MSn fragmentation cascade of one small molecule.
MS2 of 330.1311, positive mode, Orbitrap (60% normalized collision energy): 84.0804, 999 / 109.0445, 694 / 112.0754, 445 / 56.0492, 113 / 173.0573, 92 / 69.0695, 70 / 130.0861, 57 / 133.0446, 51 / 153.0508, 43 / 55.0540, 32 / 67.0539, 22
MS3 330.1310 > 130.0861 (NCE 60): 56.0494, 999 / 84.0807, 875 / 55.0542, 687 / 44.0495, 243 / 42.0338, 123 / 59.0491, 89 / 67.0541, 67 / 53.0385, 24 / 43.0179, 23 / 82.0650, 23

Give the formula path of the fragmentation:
C16H19F3NO3+ -(C10H7F3O)-> C6H12NO2+
1. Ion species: [M+H]+
2. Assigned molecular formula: C16H18F3NO3
3. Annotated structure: O=C(O)C1CCCN(C(=O)CC(c2ccccc2)C(F)(F)F)C1
